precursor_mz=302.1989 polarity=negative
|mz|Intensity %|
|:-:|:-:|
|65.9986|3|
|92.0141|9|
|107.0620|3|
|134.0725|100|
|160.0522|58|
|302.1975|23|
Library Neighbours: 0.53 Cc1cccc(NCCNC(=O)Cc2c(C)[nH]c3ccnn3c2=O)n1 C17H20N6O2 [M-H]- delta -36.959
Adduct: [M-H]-
Neutral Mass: 303.2059
Formula: C16H25N5O
Fragments: 160.0522 C8H6N3O-, 134.0725 C7H8N3-, 107.0620 C6H7N2-
Name: N-(2-cyclopropylpyrimidin-5-yl)-4-methyl-2-(propan-2-yl)piperazine-1-carboxamide
Smiles: CC(C)C1CN(C)CCN1C(=O)Nc1cnc(C2CC2)nc1
Instrument: Bruker timsTOF Pro 2
Collision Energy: 40 eV
Ccs: 192.5
